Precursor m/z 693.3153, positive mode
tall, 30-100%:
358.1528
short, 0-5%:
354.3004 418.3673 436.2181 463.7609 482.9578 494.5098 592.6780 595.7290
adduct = [2M+Na]+
neutral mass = 335.1634
formula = C20H21N3O2
precursor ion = C40H42N6NaO4+
instrument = Bruker timsTOF Pro 2
collision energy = 40 eV
ccs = 278.6
